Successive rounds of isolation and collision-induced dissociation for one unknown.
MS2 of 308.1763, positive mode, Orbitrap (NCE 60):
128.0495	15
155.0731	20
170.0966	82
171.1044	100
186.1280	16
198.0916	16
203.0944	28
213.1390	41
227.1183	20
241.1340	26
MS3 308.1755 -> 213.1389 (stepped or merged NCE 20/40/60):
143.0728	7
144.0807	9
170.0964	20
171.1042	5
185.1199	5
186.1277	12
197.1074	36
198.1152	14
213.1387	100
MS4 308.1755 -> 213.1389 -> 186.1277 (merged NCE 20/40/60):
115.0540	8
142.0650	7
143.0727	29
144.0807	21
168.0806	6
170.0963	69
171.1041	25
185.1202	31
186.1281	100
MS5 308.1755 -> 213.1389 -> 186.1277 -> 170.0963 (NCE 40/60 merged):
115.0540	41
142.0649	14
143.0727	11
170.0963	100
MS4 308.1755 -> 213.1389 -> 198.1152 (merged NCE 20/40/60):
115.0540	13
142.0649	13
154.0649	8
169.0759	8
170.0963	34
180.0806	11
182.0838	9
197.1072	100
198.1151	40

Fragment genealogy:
C19H22N3O+ -(C5H5NO)-> C14H17N2+ -(CHN)-> C13H16N+ -(CH4)-> C12H12N+
C19H22N3O+ -(C5H5NO)-> C14H17N2+ -(CH3)-> C13H14N2+
Adduct: [M+H]+
Formula: C19H21N3O
Smiles: CC(C)c1cc(C(=O)NCCn2cccc2)c2ccccc2n1
